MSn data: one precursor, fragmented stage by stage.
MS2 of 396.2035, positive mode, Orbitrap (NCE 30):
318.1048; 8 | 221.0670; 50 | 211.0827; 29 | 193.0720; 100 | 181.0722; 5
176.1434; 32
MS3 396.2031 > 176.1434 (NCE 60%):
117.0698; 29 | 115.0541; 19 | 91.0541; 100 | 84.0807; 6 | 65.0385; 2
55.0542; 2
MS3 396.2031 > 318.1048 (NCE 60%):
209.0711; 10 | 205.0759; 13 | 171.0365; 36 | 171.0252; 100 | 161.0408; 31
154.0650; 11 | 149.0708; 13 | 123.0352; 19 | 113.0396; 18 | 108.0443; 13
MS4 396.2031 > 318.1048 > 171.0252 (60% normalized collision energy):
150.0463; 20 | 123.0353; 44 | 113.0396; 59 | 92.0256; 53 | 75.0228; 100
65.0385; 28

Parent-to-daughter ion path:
C21H26N5O3+ -(C9H8N4O3)-> C12H18N+
ADDUCT: [M+H]+
FORMULA: C21H25N5O3
SMILES: Cn1cnc2c1c(=O)n(CC(=O)N1CCCCC1Cc1ccccc1)c(=O)n2C
